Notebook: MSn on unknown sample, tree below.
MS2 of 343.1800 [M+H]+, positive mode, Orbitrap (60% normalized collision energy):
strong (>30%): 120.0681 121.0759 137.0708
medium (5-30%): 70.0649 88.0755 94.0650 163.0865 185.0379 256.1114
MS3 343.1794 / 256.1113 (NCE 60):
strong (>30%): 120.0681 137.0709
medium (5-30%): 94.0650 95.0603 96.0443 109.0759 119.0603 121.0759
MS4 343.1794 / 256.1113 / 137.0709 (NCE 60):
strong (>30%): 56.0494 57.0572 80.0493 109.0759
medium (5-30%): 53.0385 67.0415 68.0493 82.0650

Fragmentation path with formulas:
C15H27N4O3S+, minus C4H9NO gives C11H18N3O2S+
FORMULA	C15H26N4O3S
SMILES	CCN(CC)S(=O)(=O)c1ccc(N2CCN(CCO)CC2)nc1
NAME	N,N-diethyl-6-[4-(2-hydroxyethyl)-1-piperazinyl]-3-pyridinesulfonamide
